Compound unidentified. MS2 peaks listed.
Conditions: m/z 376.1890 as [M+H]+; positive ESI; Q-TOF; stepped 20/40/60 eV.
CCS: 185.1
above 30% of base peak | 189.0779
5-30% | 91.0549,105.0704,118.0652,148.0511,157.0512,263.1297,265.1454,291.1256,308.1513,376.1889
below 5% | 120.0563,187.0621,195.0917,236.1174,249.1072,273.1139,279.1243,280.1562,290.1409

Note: [M+H]+ assumed; M = 376.1890 - 1.0073 = 375.1817 Da.
For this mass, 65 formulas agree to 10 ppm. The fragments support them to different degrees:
C17H30FN3OS2 +0.8 ppm, 92%
C22H24F3NO +1.9 ppm, 79%
C20H21N7O +2.6 ppm, 99%
C16H26FN3O6 +3.1 ppm, 93%
C24H25NO3 -4.6 ppm, 80%
Of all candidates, C20H21N7O explains the product ions best (+2.6 ppm, RDBE 14).
Fragment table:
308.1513 C17H18N5O+, loss of C3H4N2
291.1256 C17H15N4O+, loss of C3H7N3
189.0779 C9H9N4O+, loss of C11H13N3
157.0512 C8H5N4+, loss of C12H17N3O
105.0704 C8H9+, loss of C12H13N7O
Identified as Cn1cc(-c2nn(C)cc2C(=O)NCc2cccc(Cn3cccn3)c2)cn1 (molecular formula C20H21N7O).
